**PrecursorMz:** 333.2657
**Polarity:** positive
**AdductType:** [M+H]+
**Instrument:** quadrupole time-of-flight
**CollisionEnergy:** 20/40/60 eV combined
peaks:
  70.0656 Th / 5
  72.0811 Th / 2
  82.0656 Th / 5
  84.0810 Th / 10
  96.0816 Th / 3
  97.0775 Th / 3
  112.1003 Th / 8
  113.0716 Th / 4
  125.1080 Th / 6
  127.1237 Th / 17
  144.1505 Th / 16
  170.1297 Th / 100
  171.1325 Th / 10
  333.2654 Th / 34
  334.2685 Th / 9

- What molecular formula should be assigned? C19H32N4O
- Top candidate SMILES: CC(C)c1ccc(CCNC(=O)NCC2CN(C)CCN2C)cc1
- Which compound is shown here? 1-[(1,4-dimethylpiperazin-2-yl)methyl]-3-{2-[4-(propan-2-yl)phenyl]ethyl}urea
